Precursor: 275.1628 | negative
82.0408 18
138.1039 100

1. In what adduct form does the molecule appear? [M-H]-
2. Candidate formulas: C15H23F3O (-0.1 ppm), C13H20N6O (+0.8 ppm), C13H28N2S2 (+2.5 ppm), C8H20F4N6 (+5.5 ppm); 12 CHNOPSFCl formulas within 10 ppm
3. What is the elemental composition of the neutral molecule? C13H20N6O
4. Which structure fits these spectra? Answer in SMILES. CCn1cc(NC(=O)Nc2ccnn2CC(C)C)cn1
5. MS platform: Bruker timsTOF Pro 2
6. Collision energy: 20 eV
7. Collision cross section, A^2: 172.4
